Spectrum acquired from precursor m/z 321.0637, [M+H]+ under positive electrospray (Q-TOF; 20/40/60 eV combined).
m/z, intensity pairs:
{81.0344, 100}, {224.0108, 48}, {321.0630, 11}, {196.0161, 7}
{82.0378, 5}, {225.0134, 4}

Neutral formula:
C11H11F3N4O2S
Output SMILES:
O=C(CSc1nncn1CC(F)(F)F)NCc1ccco1
So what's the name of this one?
N-[(furan-2-yl)methyl]-2-{[4-(2,2,2-trifluoroethyl)-4H-1,2,4-triazol-3-yl]sulfanyl}acetamide
